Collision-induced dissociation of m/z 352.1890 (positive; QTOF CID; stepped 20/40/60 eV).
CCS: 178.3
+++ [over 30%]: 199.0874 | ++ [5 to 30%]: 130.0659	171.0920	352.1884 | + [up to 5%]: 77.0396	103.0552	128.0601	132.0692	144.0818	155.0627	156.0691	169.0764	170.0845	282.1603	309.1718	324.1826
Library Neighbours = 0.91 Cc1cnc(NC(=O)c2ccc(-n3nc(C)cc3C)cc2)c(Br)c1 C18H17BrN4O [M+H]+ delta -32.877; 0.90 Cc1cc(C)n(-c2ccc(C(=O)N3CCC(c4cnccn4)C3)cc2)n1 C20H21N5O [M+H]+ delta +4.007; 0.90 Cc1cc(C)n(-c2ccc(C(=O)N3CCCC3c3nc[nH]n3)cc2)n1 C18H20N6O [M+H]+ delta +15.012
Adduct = [M+H]+
Neutral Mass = 351.1808
Formula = C18H21N7O
Fragments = 199.0874 C12H11N2O+; 171.0920 C11H11N2+; 156.0691 C10H8N2+; 130.0659 C9H8N+
Smiles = Cc1cc(C)n(-c2ccc(C(=O)N3CCCC(c4nnn[nH]4)C3)cc2)n1
Name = 1-[4-(3,5-dimethyl-1H-pyrazol-1-yl)benzoyl]-3-(1H-1,2,3,4-tetrazol-5-yl)piperidine
